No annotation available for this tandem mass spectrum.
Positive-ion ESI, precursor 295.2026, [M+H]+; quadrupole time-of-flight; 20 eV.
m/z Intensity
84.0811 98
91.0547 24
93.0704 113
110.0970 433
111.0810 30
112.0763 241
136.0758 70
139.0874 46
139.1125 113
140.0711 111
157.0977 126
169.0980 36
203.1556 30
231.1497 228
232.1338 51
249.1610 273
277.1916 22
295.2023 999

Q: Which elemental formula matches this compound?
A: C16H26N2O3
Q: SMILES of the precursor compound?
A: CCOC1CC(NC(=O)C2(C)CCCNC2=O)C12CCC2
